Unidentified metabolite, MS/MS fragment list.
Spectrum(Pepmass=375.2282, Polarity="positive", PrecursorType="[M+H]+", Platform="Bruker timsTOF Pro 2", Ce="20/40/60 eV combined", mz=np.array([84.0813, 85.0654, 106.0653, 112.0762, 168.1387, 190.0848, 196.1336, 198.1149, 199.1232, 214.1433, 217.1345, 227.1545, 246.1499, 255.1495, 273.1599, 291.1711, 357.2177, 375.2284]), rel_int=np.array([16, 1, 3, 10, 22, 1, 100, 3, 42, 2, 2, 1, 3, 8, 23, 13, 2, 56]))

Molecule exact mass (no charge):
374.2206
Can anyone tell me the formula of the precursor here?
C21H31N2O4+
Key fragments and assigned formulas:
273.1599 C16H21N2O2+; 199.1232 C13H15N2+; 196.1336 C11H18NO2+; 168.1387 C10H18NO+; 84.0813 C5H10N+
Suggest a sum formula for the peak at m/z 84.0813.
C5H10N+
What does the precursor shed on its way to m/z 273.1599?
C5H10O2
What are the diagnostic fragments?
84.0813 = tetrahydropyridinium (piperidine type)
Which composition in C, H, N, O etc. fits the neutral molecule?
C21H30N2O4
Sum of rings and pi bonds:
8
Which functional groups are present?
carboxylic acid; amide; benzene ring; piperidine
Structure, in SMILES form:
CC(Cc1ccc(NC(=O)C2CCCN(C(=O)C(C)(C)C)C2)cc1)C(=O)O
